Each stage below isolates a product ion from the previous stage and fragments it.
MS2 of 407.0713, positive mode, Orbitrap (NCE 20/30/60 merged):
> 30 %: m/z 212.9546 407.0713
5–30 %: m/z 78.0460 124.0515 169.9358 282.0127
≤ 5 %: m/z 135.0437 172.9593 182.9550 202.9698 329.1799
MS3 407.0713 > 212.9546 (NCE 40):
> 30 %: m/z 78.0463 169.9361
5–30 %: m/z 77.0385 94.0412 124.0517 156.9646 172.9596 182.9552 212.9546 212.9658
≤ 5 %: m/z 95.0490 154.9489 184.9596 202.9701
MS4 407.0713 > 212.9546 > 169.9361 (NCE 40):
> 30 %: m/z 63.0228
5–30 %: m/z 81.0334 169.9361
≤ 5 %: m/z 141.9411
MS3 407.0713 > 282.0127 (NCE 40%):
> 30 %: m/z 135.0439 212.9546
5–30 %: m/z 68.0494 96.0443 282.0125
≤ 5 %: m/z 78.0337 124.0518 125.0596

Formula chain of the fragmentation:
C17H20BrN4O3+ -(C9H14N4O)-> C8H6BrO2+ -(C2H3O)-> C6H3BrO+
C17H20BrN4O3+ -(C5H7N3O)-> C12H13BrNO2+
Ion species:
[M+H]+
Which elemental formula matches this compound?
C17H19BrN4O3
Predicted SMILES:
COc1ccc(Br)c(C(=O)N2CCC(n3cc(NC(C)=O)cn3)C2)c1
